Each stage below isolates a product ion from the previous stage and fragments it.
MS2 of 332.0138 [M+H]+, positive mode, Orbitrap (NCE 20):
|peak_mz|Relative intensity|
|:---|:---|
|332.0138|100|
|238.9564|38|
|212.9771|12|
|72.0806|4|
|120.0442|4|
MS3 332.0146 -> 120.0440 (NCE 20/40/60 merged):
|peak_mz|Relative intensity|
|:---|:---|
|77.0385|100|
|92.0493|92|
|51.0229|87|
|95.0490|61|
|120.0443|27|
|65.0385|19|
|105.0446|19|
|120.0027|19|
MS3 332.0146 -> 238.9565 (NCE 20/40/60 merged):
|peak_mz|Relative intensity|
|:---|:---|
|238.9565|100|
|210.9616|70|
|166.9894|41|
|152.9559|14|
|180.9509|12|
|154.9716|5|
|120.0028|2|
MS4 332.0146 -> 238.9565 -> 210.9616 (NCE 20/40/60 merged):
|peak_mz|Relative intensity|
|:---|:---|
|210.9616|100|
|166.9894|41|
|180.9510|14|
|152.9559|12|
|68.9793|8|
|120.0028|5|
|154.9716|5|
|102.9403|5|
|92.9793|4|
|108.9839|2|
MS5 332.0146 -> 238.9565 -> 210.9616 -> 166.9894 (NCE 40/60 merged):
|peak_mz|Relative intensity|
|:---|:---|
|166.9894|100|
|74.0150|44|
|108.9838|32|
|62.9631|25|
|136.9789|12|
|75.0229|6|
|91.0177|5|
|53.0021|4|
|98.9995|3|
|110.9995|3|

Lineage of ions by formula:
C16H11ClNO3S+ -(C9H5ClO2S)-> C7H6NO+
C16H11ClNO3S+ -(C6H7N)-> C10H4ClO3S+ -(CO)-> C9H4ClO2S+ -(CS)-> C8H4ClO2+
Composition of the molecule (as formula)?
C16H10ClNO3S
Structure, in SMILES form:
O=C(Nc1ccccc1)c1sc2cc3c(cc2c1Cl)OCO3
